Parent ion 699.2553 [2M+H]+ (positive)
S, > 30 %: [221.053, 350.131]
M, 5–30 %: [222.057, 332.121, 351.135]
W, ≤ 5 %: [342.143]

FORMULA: C17H17F2N3O3
SMILES: Cn1cc(C(=O)N2CCCC(C(=O)O)C2)c(-c2ccc(F)cc2F)n1
NAME: 1-[3-(2,4-difluorophenyl)-1-methyl-1H-pyrazole-4-carbonyl]piperidine-3-carboxylic acid
INSTRUMENT: Bruker timsTOF Pro 2
COLLISION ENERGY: 40 eV
CCS: 239.2
